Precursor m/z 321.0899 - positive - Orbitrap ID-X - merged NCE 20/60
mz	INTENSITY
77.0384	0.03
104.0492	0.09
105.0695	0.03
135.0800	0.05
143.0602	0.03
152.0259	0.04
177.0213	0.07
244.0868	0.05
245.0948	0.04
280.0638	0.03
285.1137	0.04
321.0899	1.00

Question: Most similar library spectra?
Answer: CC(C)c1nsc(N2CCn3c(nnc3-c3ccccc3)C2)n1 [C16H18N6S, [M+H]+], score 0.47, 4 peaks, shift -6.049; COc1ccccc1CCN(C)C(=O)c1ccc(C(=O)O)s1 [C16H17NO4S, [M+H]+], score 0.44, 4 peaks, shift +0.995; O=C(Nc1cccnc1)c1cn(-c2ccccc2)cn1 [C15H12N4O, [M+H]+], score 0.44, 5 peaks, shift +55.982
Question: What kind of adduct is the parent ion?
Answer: [M+H]+
Question: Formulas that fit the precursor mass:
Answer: C13H18F2N2OS2 (-0.7 ppm), C18H13ClN4 (-0.8 ppm), C16H17FN2S2 (+2.8 ppm); 40 CHNOPSFCl formulas within 5 ppm
Question: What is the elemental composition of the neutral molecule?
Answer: C18H13ClN4
Question: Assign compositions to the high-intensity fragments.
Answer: 285.1137 C18H13N4+
Question: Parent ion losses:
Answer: ClH (hydrogen chloride) to 285.1137
Question: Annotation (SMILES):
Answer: Cc1nnc(-c2ccc(Cl)cc2)c2cn(-c3ccccc3)nc12
